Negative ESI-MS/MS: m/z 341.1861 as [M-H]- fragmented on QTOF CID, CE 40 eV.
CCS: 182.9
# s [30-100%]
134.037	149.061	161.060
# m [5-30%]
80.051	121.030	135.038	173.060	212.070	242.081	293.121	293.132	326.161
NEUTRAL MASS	342.1943
CANDIDATE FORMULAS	C20H26N2O3 (-2.8 ppm), C19H31ClO3 (-8.2 ppm), C14H28F2N2O5 (-9.5 ppm), C13H28F2N4O2S (+9.6 ppm); 37 CHNOPSFCl formulas within 10 ppm
FORMULA	C20H26N2O3
FRAGMENTS	326.161 C19H22N2O3-, 293.132 C18H17N2O2-, 173.060 C11H9O2-, 161.060 C10H9O2-, 149.061 C9H9O2-, 134.037 C8H6O2-, 121.030 C7H5O2-, 80.051 C5H6N-
NEUTRAL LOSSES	CH3 (a methyl radical) to 326.161
SMILES	c1c(CCC2CCCCN2C(=O)c2ccc[nH]2)ccc(OC)c1OC
NAME	2-[2-(3,4-dimethoxyphenyl)ethyl]-1-(1H-pyrrole-2-carbonyl)piperidine
